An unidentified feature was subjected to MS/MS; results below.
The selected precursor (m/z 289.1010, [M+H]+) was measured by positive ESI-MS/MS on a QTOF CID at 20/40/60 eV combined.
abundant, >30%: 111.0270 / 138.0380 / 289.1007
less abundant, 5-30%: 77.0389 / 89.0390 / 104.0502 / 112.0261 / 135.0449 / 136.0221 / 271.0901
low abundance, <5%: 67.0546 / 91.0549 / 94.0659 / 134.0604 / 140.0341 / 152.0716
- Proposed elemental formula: C15H16N2O2S
- What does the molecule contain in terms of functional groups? amide; alcohol; benzene ring; thiazole
- Structure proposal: c12scnc1CCC(NC(=O)c1cccc(CO)c1)C2
